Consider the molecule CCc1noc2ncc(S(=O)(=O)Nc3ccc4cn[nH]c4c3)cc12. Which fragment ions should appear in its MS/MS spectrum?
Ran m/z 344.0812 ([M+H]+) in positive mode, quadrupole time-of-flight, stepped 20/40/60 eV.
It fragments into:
>30%: [106.0528 / 133.0638 / 316.0503 / 344.0816]
5-30%: [79.0419 / 104.0497 / 105.0449 / 132.0560]
<5%: [105.0573 / 120.0322 / 148.0634 / 161.0949]
